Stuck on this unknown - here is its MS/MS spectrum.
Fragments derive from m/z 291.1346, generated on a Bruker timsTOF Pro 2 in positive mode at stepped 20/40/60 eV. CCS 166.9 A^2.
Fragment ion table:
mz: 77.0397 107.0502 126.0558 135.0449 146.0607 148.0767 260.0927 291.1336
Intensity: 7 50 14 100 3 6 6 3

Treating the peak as [M+H]+ leaves a neutral of 291.1346 - 1.0073 = 290.1273 Da.
Entry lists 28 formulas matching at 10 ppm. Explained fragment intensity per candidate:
C8H18N8O2S -0.1 ppm, 95%
C15H18N2O4 +2.3 ppm, 100%
C9H19N6O3P +5.9 ppm, 99%
C8H15FN8O3 +7.6 ppm, 100%
C15H19ClN4 -8.6 ppm, 89%
Result: C15H18N2O4 (+2.3 ppm, RDBE 8). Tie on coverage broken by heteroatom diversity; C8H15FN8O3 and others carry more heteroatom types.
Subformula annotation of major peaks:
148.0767 C9H10NO+, loss of C6H9NO3
135.0449 C8H7O2+, loss of C7H12N2O2
126.0558 C6H8NO2+, loss of C9H11NO2
107.0502 C7H7O+, loss of C8H12N2O3
77.0397 C6H5+, loss of C9H14N2O4; phenyl
Give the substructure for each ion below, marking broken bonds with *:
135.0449 *Cc1ccc(C(=O)O)cc1
126.0558 *C(=O)C1(C(=O)NC)CC1
107.0502 *C(=O)c1ccc(*)cc1
77.0397 *c1ccc(*)cc1
Verdict: 4-({N-methyl-1-[1-(methylcarbamoyl)cyclopropyl]formamido}methyl)benzoic acid, formula C15H18N2O4, SMILES CNC(=O)C1(C(=O)N(C)Cc2ccc(C(=O)O)cc2)CC1.
